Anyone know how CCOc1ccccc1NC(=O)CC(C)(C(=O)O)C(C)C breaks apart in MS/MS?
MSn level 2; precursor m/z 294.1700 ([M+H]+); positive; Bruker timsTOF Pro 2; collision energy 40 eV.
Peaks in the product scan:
**big peaks (> 30 %)** 83.086 [C6H11+] 109.053 [C6H7NO+] 110.060 [C6H8NO+] 136.040 [C7H6NO2+] 138.092 [C8H12NO+]
**mid-size peaks (5–30 %)** 92.050 [C6H6N+] 108.045 [C6H6NO+] 111.081 [C7H11O+]
CCS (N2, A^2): 167.8
